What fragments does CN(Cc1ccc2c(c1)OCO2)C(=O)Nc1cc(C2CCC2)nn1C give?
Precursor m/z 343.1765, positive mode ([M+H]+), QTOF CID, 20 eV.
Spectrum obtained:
343.177 (rel. 47.5); 178.098 (rel. 100.0); 166.087 (rel. 10.8); 150.067 (rel. 2.3); 135.045 (rel. 25.8)
